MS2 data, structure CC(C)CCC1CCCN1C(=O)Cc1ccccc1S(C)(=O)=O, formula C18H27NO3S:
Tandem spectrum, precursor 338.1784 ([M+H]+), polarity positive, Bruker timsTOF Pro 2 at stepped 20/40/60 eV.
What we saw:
m=77.0393;h=36 [C6H5+],
m=79.0547;h=31 [C6H7+],
m=107.0496;h=153 [C7H7O+],
m=137.0059;h=34 [C7H5OS+],
m=142.1594;h=206 [C9H20N+],
m=169.0323;h=999 [C8H9O2S+],
m=197.0270;h=138 [C9H9O3S+],
m=338.1794;h=582 [C18H28NO3S+]
Collision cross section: 182.2
